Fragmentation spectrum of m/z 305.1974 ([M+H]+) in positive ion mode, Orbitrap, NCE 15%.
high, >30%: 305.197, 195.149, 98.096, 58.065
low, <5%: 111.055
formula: C16H24N4O2
smiles: Cc1cnc(OC2CCN(CC3CC(=O)N(C)C3)CC2)nc1
